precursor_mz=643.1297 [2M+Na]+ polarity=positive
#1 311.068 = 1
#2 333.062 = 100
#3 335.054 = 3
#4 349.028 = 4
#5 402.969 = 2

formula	C13H12F2N4OS
precursor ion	C26H24F4N8NaO2S2+
instrument	Bruker timsTOF Pro 2
collision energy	20 eV
ccs	232.3
